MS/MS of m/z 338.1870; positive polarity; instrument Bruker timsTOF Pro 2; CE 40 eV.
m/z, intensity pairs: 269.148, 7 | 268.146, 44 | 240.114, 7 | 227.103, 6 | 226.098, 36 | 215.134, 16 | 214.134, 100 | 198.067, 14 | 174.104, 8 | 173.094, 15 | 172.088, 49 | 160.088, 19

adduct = [M+H]+
formula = C20H23N3O2
fragments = 268.146 C16H18N3O+; 214.134 C13H16N3+; 172.088 C10H10N3+
rdbe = 11
groups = amide; benzene ring; pyrazole
smiles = O=C(Nc1cc(CC2CC2)nn1-c1ccccc1)C1CC12CCOC2
name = N-[3-(cyclopropylmethyl)-1-phenyl-1H-pyrazol-5-yl]-5-oxaspiro[2.4]heptane-1-carboxamide
